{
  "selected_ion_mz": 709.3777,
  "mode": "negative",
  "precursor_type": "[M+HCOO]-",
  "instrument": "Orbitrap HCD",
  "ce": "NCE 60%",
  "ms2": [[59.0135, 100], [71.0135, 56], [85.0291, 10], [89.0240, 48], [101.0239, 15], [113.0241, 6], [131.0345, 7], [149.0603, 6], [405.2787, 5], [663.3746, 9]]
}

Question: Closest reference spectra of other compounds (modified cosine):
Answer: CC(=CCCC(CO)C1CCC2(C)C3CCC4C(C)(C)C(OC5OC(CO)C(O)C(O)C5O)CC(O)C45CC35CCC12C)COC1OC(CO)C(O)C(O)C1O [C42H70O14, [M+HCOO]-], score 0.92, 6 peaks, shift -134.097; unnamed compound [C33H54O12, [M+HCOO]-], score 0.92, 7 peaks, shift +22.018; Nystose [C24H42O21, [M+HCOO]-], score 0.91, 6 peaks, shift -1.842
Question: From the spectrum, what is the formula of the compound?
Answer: C36H56O11
Question: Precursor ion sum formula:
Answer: C37H57O13-
Question: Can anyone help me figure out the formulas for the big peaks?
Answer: 663.3746 C36H55O11-; 131.0345 C5H7O4-; 113.0241 C5H5O3-; 101.0239 C4H5O3-; 89.0240 C3H5O3-; 85.0291 C4H5O2-; 71.0135 C3H3O2-; 59.0135 C2H3O2-
Question: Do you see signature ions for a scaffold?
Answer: 59.0135 = acetate or sugar cross-ring ion
Question: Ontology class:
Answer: Triterpenoids
Question: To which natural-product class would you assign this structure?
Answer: Terpenoids > Triterpenoids
Question: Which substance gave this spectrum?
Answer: Esculentoside B
Question: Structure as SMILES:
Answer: C1(O)C(O)COC(OC2C(O)CC3(C)C(CCC4(C)C3CC=C3C5CC(C)(C(=O)OC)CCC5(C(=O)O)CCC34C)C2(C)CO)C1O
Question: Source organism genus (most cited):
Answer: Phytolacca
